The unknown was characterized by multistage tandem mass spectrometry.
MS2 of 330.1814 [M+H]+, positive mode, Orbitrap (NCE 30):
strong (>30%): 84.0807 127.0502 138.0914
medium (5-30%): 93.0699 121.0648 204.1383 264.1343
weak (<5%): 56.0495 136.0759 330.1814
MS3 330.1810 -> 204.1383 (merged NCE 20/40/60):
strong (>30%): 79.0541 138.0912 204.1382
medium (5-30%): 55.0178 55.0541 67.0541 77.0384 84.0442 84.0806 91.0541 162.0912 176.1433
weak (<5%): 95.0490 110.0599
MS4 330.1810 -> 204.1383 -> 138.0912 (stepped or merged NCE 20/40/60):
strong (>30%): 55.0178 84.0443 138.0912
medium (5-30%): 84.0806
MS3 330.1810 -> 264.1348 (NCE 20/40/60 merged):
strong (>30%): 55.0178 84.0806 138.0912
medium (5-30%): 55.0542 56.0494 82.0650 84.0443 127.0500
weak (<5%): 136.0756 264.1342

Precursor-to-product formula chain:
C18H24N3O3+ -(C5H6N2O2)-> C13H18NO+ -(C5H6)-> C8H12NO+
C18H24N3O3+ -(C5H6)-> C13H18N3O3+
Question: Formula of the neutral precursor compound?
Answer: C18H23N3O3
Question: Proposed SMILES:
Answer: COc1cnc(OC2CCN(C(=O)C3CC4C=CC3C4)CC2)nc1
